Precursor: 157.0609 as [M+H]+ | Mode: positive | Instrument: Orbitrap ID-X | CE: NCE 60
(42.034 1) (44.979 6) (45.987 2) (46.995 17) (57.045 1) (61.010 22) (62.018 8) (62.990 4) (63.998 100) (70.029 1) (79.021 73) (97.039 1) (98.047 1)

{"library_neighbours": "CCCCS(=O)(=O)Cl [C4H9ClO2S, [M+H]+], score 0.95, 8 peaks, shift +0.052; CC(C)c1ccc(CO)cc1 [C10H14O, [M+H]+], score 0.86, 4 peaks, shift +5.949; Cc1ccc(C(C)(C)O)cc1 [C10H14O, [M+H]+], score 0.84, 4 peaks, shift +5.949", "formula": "C6H8N2O3", "precursor_ion": "C6H9N2O3+"}
